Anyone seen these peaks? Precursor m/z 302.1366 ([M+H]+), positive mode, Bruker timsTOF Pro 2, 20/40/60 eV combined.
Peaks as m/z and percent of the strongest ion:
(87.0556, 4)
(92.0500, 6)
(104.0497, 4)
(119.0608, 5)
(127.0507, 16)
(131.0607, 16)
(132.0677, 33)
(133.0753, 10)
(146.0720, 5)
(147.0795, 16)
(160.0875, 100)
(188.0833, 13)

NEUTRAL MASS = 301.1287
PRECURSOR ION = C13H16N7O2+
FRAGMENTS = 160.0875 C9H10N3+; 132.0677 C8H8N2+; 127.0507 C5H7N2O2+
FORMULA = C13H15N7O2
RDBE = 10
GROUPS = amide, aniline nitrogen, urea, benzene ring
SMILES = Cc1nnnn1-c1cccc(NCC(=O)N2CCNC2=O)c1
